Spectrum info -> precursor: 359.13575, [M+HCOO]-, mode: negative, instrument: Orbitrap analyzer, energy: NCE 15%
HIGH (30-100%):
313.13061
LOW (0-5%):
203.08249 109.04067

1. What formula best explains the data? C16H18N4O3
2. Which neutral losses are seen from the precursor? CH2O2 (formic acid from the adduct) to 313.13061
3. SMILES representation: O=C(c1cncc(O)c1)N1CCCCC1c1noc(C2CC2)n1
